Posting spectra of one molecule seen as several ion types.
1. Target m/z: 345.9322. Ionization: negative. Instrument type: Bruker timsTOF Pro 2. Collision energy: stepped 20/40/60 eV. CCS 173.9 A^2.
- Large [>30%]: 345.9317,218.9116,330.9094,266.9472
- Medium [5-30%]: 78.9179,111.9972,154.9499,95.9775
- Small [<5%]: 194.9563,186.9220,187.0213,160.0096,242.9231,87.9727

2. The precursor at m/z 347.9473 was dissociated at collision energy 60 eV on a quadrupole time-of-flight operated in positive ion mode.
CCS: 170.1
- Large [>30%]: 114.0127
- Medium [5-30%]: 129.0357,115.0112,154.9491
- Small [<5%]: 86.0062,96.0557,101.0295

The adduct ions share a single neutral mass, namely 346.9395 from 345.9322 as [M-H]-, 346.9400 from 347.9473 as [M+H]+.
Top-ranked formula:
C10H10BrN3O2S2
Assigned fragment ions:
from the [M-H]- precursor, 330.9094 C9H6BrN3O2S2-, 218.9116 C6H4BrO2S-, 154.9499 C6H4Br-, 111.9972 C3H2N3S-, 78.9179 Br-
Which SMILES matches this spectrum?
CSc1c[nH]nc1NS(=O)(=O)c1ccc(Br)cc1
